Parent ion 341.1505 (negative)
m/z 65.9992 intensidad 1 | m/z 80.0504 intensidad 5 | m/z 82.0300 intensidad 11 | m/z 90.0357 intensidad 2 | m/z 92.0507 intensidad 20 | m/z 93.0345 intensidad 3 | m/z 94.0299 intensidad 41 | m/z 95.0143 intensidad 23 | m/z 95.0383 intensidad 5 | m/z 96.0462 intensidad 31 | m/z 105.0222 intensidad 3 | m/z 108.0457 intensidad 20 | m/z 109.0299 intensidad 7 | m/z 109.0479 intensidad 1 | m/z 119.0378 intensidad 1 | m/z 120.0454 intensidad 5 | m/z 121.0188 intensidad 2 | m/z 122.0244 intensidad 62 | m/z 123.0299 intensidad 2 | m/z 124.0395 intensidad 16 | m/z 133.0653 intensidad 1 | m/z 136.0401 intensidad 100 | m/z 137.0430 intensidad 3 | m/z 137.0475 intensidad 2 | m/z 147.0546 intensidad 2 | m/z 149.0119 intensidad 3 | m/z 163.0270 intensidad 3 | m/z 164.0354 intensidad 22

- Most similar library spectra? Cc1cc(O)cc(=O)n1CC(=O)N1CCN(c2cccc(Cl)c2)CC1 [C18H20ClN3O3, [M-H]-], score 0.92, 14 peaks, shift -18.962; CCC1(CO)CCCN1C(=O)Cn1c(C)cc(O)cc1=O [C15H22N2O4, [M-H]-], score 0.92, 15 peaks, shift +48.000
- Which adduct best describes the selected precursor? [M-H]-
- Possible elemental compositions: C19H22N2O4 (-0.5 ppm), C9H20F2N8O4 (+0.6 ppm), C10H24FN6O4P (-0.9 ppm), C17H21F3N2O2 (+6.6 ppm), C22H24ClF (+7.9 ppm); 59 CHNOPSFCl formulas within 10 ppm
- Give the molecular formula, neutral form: C19H22N2O4
- Note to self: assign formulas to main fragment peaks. 136.0401 C7H6NO2-; 122.0244 C6H4NO2-; 94.0299 C5H4NO-
- Any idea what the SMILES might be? COc1ccccc1CN(C(=O)Cn1c(C)cc(O)cc1=O)C1CC1
- Exam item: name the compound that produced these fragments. N-cyclopropyl-2-(4-hydroxy-6-methyl-2-oxo-1,2-dihydropyridin-1-yl)-N-[(2-methoxyphenyl)methyl]acetamide
- MS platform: Bruker timsTOF Pro 2
- Collision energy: 60 eV
- CCS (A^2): 179.1
